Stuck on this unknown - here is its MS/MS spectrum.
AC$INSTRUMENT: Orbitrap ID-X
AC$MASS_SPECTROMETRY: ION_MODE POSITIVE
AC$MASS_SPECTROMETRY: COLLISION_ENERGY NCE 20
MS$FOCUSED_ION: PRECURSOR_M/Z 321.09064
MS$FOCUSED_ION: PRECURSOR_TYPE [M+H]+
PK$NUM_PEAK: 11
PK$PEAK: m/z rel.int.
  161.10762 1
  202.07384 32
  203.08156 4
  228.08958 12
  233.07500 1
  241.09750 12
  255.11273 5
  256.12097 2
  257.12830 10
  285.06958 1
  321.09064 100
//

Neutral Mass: 320.0831
Fragments: 241.09750 C14H13N2O2+; 228.08958 C13H12N2O2+; 202.07384 C11H10N2O2+
Formula: C15H16N2O4S
Groups: amide; aniline nitrogen; sulfonamide; benzene ring; furan
Smiles: O=C(Nc1ccc(N2CCCCS2(=O)=O)cc1)c1ccco1
